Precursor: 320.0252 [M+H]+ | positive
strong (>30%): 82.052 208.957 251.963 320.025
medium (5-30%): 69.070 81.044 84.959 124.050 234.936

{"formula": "C10H14IN3O", "precursor_ion": "C10H15IN3O+", "rdbe": "5", "groups": "amide, pyrazole", "smiles": "Cn1ncc(I)c1C(=O)NC1CCCC1", "instrument": "Orbitrap ID-X", "collision_energy": "stepped or merged NCE 20/45/60"}
